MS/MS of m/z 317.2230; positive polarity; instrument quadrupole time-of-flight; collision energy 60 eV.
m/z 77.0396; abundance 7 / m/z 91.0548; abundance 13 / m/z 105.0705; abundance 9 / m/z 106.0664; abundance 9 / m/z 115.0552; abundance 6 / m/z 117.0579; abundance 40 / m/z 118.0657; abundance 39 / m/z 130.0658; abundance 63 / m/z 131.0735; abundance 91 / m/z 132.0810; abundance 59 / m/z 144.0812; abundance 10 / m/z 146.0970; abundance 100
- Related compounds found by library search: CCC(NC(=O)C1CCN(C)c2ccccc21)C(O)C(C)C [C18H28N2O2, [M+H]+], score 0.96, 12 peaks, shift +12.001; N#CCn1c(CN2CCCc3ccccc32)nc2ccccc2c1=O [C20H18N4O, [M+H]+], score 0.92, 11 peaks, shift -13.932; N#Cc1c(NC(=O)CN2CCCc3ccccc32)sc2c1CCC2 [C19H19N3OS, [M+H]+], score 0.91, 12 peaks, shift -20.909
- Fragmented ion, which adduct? [M+H]+
- Formula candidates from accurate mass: C19H28N2O2 (+2.0 ppm), C9H26F2N8O2 (+3.3 ppm), C17H27F3N2 (+9.8 ppm); 12 CHNOPSFCl formulas within 10 ppm
- Determine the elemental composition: C19H28N2O2
- Formula, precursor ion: C19H29N2O2+
- Any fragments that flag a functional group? 91.0548 = benzyl/tropylium, 77.0396 = phenyl
- Groups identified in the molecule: amide; alcohol; aniline nitrogen; benzene ring
- Can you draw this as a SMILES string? CN1CCC(C(=O)N2CCC(O)CC(C)(C)C2)c2ccccc21
